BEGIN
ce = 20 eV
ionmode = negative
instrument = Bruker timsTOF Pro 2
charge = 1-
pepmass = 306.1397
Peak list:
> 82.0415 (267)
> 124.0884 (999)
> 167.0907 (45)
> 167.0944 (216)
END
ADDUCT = [M-H]-
NEUTRAL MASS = 307.1467
FORMULA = C14H21N5OS
SMILES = CCCn1nccc1NC(=O)NCC(C)c1ncc(C)s1
